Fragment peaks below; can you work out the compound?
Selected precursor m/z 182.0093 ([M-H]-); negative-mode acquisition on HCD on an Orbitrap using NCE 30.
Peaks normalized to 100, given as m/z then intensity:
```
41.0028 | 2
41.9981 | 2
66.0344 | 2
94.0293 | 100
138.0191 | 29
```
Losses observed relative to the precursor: CO2 (carbon dioxide) to 138.0191
Formula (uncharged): C7H5NO5
Any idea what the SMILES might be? O=C(O)c1cc(=O)cc(C(=O)O)[nH]1
So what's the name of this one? Chelidamic acid
